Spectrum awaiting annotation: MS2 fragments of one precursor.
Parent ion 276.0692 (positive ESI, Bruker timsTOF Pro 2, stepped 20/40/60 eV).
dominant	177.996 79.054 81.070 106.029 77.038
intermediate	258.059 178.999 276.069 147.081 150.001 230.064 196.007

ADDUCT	[M+H]+
FORMULA	C14H13NO3S
NAME	[1,1'-bi(cyclopropane)]-1-yl 2-(furan-2-yl)-1,3-thiazole-4-carboxylate
SMILES	O=C(OC1(C2CC2)CC1)c1csc(-c2ccco2)n1
